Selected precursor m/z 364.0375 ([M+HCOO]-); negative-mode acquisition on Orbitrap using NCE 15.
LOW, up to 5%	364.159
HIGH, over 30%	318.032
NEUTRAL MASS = 319.0392
FORMULA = C14H11Cl2N5
RDBE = 11
GROUPS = benzene ring; imidazole; pyrimidine; aryl chloride
SMILES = Clc1ccc(CNc2cc(-n3ccnc3)ncn2)c(Cl)c1
